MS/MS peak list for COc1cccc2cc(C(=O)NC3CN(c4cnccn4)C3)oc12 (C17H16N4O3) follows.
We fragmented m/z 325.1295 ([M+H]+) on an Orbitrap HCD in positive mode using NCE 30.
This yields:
108.056 78 C5H6N3+
134.071 999 C7H8N3+
175.039 190 C10H7O3+
230.082 22 C13H12NO3+
307.120 52 C17H15N4O2+
325.130 338 C17H17N4O3+
